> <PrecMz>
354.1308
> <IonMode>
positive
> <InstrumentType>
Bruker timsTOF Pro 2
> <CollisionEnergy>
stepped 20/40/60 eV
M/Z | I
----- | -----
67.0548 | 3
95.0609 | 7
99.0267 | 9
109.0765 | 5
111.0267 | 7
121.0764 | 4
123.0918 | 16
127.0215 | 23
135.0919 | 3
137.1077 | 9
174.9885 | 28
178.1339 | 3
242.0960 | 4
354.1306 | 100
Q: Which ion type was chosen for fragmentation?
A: [M+H]+
Q: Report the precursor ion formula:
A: C16H24N3O2S2+
Q: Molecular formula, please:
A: C16H23N3O2S2
Q: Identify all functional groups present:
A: sulfonamide; piperidine; thiophene; pyrazole
Q: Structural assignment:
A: CCn1nccc1C1CCN(S(=O)(=O)c2cc(C)c(C)s2)CC1
